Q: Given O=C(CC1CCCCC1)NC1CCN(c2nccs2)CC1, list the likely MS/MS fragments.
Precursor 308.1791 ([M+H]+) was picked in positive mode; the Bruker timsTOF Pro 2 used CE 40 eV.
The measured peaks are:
167.064 <100> "C8H11N2S+"
113.017 <81> "C4H5N2S+"
97.102 <29> "C7H13+"
184.091 <26> "C8H14N3S+"
139.033 <15> "C6H7N2S+"
308.179 <2> "C16H26N3OS+"
